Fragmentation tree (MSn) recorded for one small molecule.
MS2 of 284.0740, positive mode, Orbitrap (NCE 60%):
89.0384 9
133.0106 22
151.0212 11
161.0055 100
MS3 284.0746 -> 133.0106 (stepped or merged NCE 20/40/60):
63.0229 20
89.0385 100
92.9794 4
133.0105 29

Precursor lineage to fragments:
C16H14NO2S+ -(C8H9NO2)-> C8H5S+
Q: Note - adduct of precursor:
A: [M+H-H2O]+
Q: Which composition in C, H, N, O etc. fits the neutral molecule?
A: C16H15NO3S
Q: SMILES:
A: CC(O)(CNC(=O)c1cc2ccccc2s1)c1ccco1
